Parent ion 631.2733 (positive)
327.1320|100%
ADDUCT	[2M+Na]+
FORMULA	C16H20N2O4
INSTRUMENT	Bruker timsTOF Pro 2
COLLISION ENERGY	stepped 20/40/60 eV
CCS	236.5
